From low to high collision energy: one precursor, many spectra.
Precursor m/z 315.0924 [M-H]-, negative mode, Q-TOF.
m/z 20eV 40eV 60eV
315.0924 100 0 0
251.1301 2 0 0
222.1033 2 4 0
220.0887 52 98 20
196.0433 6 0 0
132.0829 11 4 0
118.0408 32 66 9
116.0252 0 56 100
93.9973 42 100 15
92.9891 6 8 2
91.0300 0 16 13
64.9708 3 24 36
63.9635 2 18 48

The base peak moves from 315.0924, C15H15N4O2S-, at the lowest energy to 116.0252, C6H2N3-, at the highest.
{"fragments": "220.0887 C14H10N3-, 118.0408 C6H4N3-, 116.0252 C6H2N3-, 93.9973 CH4NO2S-, 91.0300 C5H3N2-, 64.9708 HO2S-, 63.9635 O2S-", "formula": "C15H16N4O2S", "smiles": "CNS(=O)(=O)Cc1ccc(CNc2ccc(C#N)cn2)cc1"}
